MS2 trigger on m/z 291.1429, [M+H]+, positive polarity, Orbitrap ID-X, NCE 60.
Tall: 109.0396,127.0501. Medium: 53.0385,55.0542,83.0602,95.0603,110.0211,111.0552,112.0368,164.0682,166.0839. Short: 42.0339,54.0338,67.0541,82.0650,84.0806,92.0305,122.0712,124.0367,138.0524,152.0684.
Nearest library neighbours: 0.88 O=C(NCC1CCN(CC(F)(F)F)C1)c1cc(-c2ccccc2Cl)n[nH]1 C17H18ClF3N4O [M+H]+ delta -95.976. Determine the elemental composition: C12H17F3N4O. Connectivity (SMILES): Cc1cc(C(=O)NCC2CCN(CC(F)(F)F)C2)n[nH]1. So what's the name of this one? 3-methyl-N-{[1-(2,2,2-trifluoroethyl)pyrrolidin-3-yl]methyl}-1H-pyrazole-5-carboxamide.
